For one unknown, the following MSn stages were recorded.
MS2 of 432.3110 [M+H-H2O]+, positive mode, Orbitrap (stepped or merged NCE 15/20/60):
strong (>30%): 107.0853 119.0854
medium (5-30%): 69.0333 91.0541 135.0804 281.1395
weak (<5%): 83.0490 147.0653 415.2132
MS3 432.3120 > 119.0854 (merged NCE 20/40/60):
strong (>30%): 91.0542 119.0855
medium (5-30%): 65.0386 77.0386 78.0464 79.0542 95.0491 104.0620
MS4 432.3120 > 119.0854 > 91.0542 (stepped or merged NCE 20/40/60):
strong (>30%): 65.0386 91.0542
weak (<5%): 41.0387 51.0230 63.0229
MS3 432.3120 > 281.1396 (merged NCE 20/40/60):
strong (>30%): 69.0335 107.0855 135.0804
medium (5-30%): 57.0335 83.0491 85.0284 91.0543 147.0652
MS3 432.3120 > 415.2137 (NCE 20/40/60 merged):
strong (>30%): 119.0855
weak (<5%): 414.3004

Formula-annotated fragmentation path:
C26H42NO4+ -(C17H31NO4)-> C9H11+ -(C2H4)-> C7H7+
Based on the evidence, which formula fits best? C26H43NO5. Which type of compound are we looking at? Bile acids, alcohols and derivatives. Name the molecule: Glycodeoxycholic acid. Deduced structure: CC(CCC(=O)NCC(=O)O)C1CCC2C3CCC4CC(O)CCC4(C)C3CC(O)C12C.
